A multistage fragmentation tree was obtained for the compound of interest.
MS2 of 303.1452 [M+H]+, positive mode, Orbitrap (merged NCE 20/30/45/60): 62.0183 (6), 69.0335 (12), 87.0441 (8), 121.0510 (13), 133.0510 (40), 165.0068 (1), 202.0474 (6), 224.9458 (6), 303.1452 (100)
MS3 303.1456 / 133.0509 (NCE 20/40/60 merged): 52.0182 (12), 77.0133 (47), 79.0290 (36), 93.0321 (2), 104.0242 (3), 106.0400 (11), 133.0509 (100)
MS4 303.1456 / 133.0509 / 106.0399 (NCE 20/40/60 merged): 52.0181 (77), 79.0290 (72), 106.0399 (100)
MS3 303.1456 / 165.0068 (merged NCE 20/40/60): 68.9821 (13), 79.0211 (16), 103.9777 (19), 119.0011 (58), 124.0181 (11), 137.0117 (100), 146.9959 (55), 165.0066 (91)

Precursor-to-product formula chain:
C15H19N4O3+, minus C9H14O3 gives C6H5N4+, minus CHN gives C5H4N3+
FORMULA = C15H18N4O3
SMILES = N#Cc1cncnc1N1CCC(C2CCC(C(=O)O)O2)CC1
NAME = (2R,5S)-5-[1-(5-cyanopyrimidin-4-yl)piperidin-4-yl]oxolane-2-carboxylic acid
